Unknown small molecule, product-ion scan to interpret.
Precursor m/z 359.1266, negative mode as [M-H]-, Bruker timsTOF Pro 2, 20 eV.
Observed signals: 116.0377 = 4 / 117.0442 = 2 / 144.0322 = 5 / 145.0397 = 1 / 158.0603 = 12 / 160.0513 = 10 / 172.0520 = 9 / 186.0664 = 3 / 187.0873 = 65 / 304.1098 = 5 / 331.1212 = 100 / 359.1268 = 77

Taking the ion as [M-H]-, the neutral mass is 359.1266 + 1.0073 = 360.1339 Da.
Formula: C19H16N6O2, +1.1 ppm, RDBE 15 (one of 93 candidates at 10 ppm).
Key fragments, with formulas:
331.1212 C19H15N4O2-, loss of nitrogen (N2)
187.0873 C11H11N2O-, loss of C8H4N4O
158.0603 C10H8NO-, loss of C9H7N5O
Fragment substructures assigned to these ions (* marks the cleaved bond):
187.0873 *N1CCC2(C1)C(=O)Nc1ccccc12
This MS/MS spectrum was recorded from c1ccc2c(c1)NC(=O)C21CCN(C(=O)c2ccc(-n3cnnn3)cc2)C1, which has the formula C19H16N6O2.
